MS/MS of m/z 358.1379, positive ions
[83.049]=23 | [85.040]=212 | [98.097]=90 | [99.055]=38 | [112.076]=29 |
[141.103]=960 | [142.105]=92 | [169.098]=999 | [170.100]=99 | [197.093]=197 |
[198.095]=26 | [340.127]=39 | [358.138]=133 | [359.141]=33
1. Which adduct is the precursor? [M+H]+
2. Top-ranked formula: C16H18F3N3O3
3. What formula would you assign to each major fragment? 340.127 C16H17F3N3O2+, 197.093 C9H13N2O3+, 169.098 C8H13N2O2+, 141.103 C7H13N2O+, 99.055 C4H7N2O+, 98.097 C6H12N+, 85.040 C3H5N2O+
4. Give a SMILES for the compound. c1cc(NC(=O)CN2C(=O)NC(CC(C)C)C2=O)ccc1C(F)(F)F
5. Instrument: Bruker timsTOF Pro 2
6. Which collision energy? stepped 20/40/60 eV
7. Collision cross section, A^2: 188.9
